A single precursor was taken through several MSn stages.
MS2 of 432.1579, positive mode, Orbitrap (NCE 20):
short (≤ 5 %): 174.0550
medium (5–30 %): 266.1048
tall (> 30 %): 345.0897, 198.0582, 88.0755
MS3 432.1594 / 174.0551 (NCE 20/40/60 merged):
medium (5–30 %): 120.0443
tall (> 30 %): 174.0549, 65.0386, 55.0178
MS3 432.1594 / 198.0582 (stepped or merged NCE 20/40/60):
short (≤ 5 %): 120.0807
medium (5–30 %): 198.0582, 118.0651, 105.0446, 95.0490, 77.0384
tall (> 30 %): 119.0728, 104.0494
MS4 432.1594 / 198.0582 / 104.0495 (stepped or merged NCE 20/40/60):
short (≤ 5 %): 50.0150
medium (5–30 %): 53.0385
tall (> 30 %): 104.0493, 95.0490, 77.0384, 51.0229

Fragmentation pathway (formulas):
C21H26N3O5S+, minus C11H18N2O3S gives C10H8NO2+
C21H26N3O5S+, minus C12H14N2O3 gives C9H12NO2S+, minus C2H6O2S gives C7H6N+
Adduct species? [M+H]+. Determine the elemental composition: C21H25N3O5S. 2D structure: CC(C(=O)Nc1ccccc1C(=O)N1CCOCC1)N(c1ccccc1)S(C)(=O)=O.
